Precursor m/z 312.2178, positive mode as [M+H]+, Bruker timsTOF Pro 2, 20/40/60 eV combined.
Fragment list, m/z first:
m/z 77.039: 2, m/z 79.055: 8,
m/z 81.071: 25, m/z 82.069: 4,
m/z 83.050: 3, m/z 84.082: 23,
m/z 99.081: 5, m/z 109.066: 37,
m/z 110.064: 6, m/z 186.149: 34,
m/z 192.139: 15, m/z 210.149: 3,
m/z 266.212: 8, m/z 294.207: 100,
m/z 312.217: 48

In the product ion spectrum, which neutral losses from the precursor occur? H2O (water) to 294.207
Formula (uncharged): C17H29NO4
Canonical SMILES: O=C(N1CCC(OCC2CCOC2)CC1)C1(O)CCCCC1
